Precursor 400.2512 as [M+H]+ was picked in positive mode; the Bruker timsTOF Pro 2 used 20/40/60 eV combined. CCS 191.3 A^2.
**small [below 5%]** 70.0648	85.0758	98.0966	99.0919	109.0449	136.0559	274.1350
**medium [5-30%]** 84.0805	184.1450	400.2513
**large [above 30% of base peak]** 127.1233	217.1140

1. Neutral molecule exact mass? 399.2434
2. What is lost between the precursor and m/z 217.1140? C9H17N3O
3. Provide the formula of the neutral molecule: C22H30FN5O
4. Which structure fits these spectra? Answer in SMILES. CC1(C)CN(C(=O)C(C)(C)N2CCNCC2)C1c1nccn1-c1ccc(F)cc1
